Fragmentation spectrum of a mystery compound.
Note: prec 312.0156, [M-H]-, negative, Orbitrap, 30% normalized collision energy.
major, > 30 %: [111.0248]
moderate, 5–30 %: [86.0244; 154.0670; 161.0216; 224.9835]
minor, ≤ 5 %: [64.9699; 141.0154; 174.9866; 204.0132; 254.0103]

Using [M-H]-, the arithmetic 312.0156 + 1.0073 gives 313.0229 Da for M.
Of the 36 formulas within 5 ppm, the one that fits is C10H10F3NO5S (-1.0 ppm, RDBE 5).
MS2 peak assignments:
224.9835 C7H4F3O3S-, loss of C3H5NO2
204.0132 C7H7FNO3S-, loss of C3H2F2O2
174.9866 C6H4FO3S-, loss of C4H5F2NO2
161.0216 C7H4F3O-, loss of C3H5NO4S
111.0248 C6H4FO-, loss of C4H5F2NO4S
86.0244 C3H4NO2-, loss of C7H5F3O3S
64.9699 HO2S-, loss of C10H8F3NO3
Output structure CN(CC(=O)O)S(=O)(=O)c1cc(F)ccc1OC(F)F, formula C10H10F3NO5S.
